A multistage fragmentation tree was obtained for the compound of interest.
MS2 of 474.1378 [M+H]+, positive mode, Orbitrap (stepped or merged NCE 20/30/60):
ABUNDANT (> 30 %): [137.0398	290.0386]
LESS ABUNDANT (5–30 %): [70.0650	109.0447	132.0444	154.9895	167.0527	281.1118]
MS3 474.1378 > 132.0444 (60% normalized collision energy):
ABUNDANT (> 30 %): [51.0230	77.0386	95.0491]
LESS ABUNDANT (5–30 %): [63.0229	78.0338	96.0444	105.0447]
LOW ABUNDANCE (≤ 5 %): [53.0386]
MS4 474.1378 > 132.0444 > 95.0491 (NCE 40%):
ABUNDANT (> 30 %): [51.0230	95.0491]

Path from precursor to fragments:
C27H22ClFN3O2+ -(C19H16ClFN2O)-> C8H6NO+
formula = C27H21ClFN3O2
class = Benzene and substituted derivatives / Anilides
smiles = Cc1ccc(F)cc1C(=O)Nc1ccc(C(=O)N2Cc3cccn3Cc3ccccc32)c(Cl)c1
name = Lixivaptan
